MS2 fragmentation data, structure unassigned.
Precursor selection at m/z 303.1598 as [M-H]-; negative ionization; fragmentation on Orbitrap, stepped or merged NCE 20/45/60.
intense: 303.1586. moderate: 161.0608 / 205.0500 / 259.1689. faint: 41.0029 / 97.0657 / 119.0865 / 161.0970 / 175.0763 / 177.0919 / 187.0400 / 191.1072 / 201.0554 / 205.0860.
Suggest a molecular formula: C18H24O4. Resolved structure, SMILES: CC=CCCC1Cc2cc(O)c(CCCC)c(O)c2C(=O)O1. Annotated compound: (R)-7-butyl-6,8-dihydroxy-3-[(3E)-pent-3-en-1-yl]-3,4-dihydroisochromen-1-one.
